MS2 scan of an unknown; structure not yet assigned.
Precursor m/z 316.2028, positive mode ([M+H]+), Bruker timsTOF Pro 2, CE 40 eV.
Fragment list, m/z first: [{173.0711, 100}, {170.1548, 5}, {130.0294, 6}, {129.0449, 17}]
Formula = C18H25N3O2
Smiles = CC1(C)CC(O)CCN(CCn2cnc3ccccc3c2=O)C1
